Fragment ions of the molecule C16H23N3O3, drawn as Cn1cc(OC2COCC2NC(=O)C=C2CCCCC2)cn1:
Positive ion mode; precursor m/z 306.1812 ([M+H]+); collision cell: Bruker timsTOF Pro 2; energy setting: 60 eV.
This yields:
dominant at m/z 67.0542 [C5H7+] / 77.0388 [C6H5+] / 79.0543 [C6H7+] / 81.0337 [C5H5O+] / 95.0860 [C7H11+] / 123.0811 [C8H11O+].
intermediate at m/z 91.0544 [C7H7+] / 93.0698 [C7H9+].
CCS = 174.1
